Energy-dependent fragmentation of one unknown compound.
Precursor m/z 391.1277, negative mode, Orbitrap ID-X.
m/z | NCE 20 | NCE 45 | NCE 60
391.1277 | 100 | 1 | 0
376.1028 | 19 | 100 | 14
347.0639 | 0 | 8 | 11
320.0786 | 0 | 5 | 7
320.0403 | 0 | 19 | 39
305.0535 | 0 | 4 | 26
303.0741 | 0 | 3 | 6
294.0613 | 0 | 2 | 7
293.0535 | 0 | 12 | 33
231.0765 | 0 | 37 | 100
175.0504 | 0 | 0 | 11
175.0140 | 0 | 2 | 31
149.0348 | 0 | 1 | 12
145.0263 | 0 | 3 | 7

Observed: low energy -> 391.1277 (C20H18F3N2O3-) base peak; high energy -> 231.0765 (C12H11N2O3-) base peak.
ADDUCT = [M-H]-
FRAGMENTS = 376.1028 C19H15F3N2O3-; 231.0765 C12H11N2O3-; 175.0504 C9H7N2O2-
FORMULA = C20H19F3N2O3
SMILES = COc1ccc(NC(=O)c2cccc(C(F)(F)F)c2)cc1N1CCCCC1=O
